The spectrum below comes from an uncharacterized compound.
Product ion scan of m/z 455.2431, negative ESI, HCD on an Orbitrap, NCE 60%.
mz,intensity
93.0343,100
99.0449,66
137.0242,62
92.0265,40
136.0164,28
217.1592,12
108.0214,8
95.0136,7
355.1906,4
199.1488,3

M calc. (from [M-H]-): 455.2431 + 1.0073 = 456.2504 Da
Considering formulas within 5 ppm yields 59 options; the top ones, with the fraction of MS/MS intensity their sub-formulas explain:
C21H37N4O5P +0.5 ppm, 100%
C25H38F2O3S -1.3 ppm, 100%
C20H33FN6O5 +1.6 ppm, 100%
C27H36O6 -1.8 ppm, 100%
Candidate C27H36O6 preferred (-1.8 ppm, RDBE 10); candidates such as C21H37N4O5P achieve the same coverage only with more heteroatom kinds.
So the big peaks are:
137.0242 C7H5O3-, loss of C20H30O3
136.0164 C7H4O3-, loss of C20H31O3
99.0449 C5H7O2-, loss of C22H28O4
93.0343 C6H5O-, loss of C21H30O5
92.0265 C6H4O-, loss of C21H31O5
The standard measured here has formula C27H36O6 and structure CC=C(C)C(=O)OC1C=C(C)CC(OC(=O)c2ccc(O)cc2)C2C1(C)CCC2(O)C(C)C.
Stereochemistry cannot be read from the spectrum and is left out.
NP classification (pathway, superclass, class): Terpenoids > Sesquiterpenoids
